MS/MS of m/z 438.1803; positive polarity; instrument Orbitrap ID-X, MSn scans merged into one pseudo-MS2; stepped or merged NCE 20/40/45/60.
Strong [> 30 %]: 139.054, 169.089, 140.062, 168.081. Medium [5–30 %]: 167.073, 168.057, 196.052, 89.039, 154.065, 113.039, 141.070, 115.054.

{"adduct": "[M+H]+", "precursor_ion": "C27H24N3O3+", "fragments": "169.089 C12H11N+; 168.081 C12H10N+; 167.073 C12H9N+; 140.062 C11H8+; 139.054 C11H7+", "formula": "C27H23N3O3", "smiles": "C(c1cccc(-c2ccncc2)c1)N(C)C(=O)Oc1ccc(-c2ccc(C(N)=O)cc2)cc1"}
